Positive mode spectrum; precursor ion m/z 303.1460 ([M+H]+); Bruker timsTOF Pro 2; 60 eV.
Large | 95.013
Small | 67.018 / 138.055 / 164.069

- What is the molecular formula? C15H18N4O3
- Structure, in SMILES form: o1ccc(C(=O)N2CCN(Cc3noc(C4CC4)n3)CC2)c1
